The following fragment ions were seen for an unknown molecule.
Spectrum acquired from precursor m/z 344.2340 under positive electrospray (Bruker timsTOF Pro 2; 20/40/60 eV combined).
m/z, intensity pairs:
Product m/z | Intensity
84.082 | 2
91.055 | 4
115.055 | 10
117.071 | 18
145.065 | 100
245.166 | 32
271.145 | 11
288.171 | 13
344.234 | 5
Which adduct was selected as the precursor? [M+H]+. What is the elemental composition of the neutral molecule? C20H29N3O2. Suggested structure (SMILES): C(=O)(NC(C)(C)C)N1CCC(NC(=O)c2ccc3c(c2)CCC3)CC1.
